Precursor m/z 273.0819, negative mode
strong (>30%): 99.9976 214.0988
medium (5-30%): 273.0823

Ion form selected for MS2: [M-H]-
Suggest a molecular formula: C13H14N4OS
Formula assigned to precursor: C13H13N4OS-
Which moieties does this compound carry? urea, benzene ring
Any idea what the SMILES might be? O=C(NCC1(c2ccccc2)CC1)Nc1nncs1
Q: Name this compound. 3-[(1-phenylcyclopropyl)methyl]-1-(1,3,4-thiadiazol-2-yl)urea
Instrument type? Bruker timsTOF Pro 2
CE: 20 eV
CCS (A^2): 167.8
